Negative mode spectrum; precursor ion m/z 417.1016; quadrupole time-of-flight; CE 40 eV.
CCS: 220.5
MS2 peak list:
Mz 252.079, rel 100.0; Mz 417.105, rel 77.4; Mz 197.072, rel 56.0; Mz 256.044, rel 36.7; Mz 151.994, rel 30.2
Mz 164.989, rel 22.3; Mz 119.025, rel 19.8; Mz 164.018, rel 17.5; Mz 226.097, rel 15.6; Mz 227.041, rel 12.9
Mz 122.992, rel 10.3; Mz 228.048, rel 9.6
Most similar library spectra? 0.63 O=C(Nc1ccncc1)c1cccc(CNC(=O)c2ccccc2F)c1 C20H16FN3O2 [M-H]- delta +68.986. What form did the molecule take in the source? [M-H]-. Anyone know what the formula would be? C22H18N4O3S. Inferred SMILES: Cc1nc(-c2cc(C(=O)NCc3ccc(C(=O)Nc4ccncc4)cc3)co2)cs1.
